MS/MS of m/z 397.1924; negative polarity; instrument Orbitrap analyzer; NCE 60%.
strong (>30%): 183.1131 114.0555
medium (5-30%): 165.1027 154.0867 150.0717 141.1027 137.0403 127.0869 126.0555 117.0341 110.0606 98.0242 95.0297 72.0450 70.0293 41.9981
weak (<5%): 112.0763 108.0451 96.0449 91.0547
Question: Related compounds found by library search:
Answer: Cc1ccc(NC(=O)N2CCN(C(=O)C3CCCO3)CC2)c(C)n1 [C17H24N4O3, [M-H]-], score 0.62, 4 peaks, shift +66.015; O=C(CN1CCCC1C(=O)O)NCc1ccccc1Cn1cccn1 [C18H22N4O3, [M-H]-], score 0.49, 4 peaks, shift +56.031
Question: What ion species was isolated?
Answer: [M-H]-
Question: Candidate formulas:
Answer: C16H35N2O5PS (-1.9 ppm), C23H27FN2O3 (-2.2 ppm), C16H32FN2O6P (+3.7 ppm); 45 CHNOPSFCl formulas within 5 ppm
Question: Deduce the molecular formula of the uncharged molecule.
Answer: C23H27FN2O3
Question: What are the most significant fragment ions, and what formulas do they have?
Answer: 183.1131 C9H15N2O2-, 114.0555 C5H8NO2-, 98.0242 C4H4NO2-, 72.0450 C3H6NO-, 70.0293 C3H4NO-
Question: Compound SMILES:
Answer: CC(O)(CNC(=O)C1CCCN(C(=O)Cc2ccccc2)C1)c1ccc(F)cc1
